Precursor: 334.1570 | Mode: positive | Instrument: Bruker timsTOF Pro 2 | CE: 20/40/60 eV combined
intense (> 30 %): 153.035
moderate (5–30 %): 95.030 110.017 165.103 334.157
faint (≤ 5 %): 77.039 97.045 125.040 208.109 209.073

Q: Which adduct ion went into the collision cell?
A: [M+H]+
Q: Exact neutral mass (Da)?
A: 333.1489
Q: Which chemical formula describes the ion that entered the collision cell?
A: C17H21FN3O3+
Q: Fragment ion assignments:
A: 153.035 C8H6FO2+; 95.030 C6H4F+
Q: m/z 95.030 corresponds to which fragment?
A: C6H4F+
Q: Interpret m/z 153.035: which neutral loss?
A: C9H15N3O
Q: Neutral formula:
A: C17H20FN3O3
Q: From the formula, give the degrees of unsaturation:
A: 9
Q: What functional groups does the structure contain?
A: amide, methoxy, benzene ring, aryl fluoride
Q: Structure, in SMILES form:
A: n1nc(CC2CCC(NC(=O)c3ccc(OC)cc3F)C2)oc1C
